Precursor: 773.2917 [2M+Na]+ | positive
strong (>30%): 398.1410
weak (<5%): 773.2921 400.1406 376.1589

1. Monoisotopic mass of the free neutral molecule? 375.1504
2. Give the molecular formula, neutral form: C20H25NO4S
3. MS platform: Bruker timsTOF Pro 2
4. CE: 20 eV
5. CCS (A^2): 274.9
